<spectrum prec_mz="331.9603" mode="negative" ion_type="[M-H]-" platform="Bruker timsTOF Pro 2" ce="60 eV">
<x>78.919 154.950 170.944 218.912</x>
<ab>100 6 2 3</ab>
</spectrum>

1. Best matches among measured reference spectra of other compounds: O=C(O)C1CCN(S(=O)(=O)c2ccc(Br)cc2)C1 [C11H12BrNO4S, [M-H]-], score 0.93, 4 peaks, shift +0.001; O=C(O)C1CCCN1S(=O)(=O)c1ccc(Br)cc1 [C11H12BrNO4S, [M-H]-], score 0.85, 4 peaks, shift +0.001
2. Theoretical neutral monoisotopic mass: 332.9670
3. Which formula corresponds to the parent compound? C11H12BrNO4S
4. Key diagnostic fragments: 78.919 = bromide
5. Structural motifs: carboxylic acid; sulfonamide; benzene ring; aryl bromide
6. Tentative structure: C=CCN(CC(=O)O)S(=O)(=O)c1ccc(Br)cc1
